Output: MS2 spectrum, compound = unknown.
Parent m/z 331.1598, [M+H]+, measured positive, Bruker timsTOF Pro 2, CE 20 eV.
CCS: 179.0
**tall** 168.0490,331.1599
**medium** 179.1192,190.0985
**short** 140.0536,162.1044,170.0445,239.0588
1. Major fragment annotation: 190.0985 C10H12N3O+; 168.0490 C8H10NOS+
2. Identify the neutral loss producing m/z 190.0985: C7H11NS
3. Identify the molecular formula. C17H22N4OS
4. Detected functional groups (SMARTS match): amide; aniline nitrogen; pyridine; piperazine; thiazole
5. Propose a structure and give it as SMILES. CCCc1nc(C)c(C(=O)N2CCN(c3ccccn3)CC2)s1
6. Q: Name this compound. 1-(4-methyl-2-propyl-1,3-thiazole-5-carbonyl)-4-(pyridin-2-yl)piperazine
